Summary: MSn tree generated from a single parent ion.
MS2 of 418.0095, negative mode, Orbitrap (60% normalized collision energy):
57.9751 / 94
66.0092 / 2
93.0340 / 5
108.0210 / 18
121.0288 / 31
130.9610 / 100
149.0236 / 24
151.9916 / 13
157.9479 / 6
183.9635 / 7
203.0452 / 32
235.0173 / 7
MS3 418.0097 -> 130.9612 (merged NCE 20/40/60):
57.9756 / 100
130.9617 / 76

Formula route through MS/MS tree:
C18H13ClN3O3S2- -(C16H12ClO3)-> C2HN3S2-
Question: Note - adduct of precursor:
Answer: [M-H]-
Question: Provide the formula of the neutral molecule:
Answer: C18H14ClN3O3S2
Question: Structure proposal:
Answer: O=C(Nc1nnc(SCc2ccccc2Cl)s1)C1COc2ccccc2O1
